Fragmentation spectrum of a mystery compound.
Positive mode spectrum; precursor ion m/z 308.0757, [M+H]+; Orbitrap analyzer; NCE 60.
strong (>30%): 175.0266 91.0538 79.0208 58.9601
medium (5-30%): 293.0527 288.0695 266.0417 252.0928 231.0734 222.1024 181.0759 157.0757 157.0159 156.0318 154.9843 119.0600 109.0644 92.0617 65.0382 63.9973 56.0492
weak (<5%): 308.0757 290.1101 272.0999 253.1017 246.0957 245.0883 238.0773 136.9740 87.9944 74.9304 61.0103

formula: C15H12ClF2N3
smiles: Cc1ccc(-c2cc3nc(C)cc(C(F)(F)Cl)n3n2)cc1
